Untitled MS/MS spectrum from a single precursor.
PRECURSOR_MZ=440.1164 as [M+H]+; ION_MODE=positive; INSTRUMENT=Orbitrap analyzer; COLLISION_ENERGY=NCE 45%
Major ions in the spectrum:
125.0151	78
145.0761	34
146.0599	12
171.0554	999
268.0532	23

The [M+H]+ assignment implies a neutral mass of 440.1164 - 1.0073 = 439.1091 Da.
123 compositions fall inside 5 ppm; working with C26H18ClN3O2 (+0.8 ppm; RDBE 19).
Explaining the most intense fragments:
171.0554 C10H7N2O+, loss of C16H12ClNO
145.0761 C9H9N2+, loss of C17H10ClNO2
125.0151 C7H6Cl+, loss of C19H13N3O2; chlorobenzyl
Here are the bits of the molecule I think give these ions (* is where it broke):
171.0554 *C(=O)Nc1ccc2ncccc2c1
145.0761 *Nc1ccc2ncccc2c1
125.0151 *Cc1ccc(Cl)cc1
The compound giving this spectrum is Entasobulin, C26H18ClN3O2, SMILES O=C(Nc1ccc2ncccc2c1)C(=O)c1cn(Cc2ccc(Cl)cc2)c2ccccc12.
